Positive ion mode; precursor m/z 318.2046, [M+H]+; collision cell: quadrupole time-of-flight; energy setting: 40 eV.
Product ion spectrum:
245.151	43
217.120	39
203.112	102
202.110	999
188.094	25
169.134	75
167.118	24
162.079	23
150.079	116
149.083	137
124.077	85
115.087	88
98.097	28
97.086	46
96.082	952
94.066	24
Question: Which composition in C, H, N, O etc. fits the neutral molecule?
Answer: C15H23N7O
Question: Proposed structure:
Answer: Cc1cc(NC2CCN(CC(=O)N(C)C)CC2)n2ncnc2n1
